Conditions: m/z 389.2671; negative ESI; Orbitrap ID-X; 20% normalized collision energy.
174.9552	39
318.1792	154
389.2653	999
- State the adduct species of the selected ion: [M-H]-
- From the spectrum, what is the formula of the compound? C20H34N6O2
- Any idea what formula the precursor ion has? C20H33N6O2-
- Top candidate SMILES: n1c(OC(C)CCC)nc2c([nH]c(=O)n2CCCCCN2CCCCC2)c1N
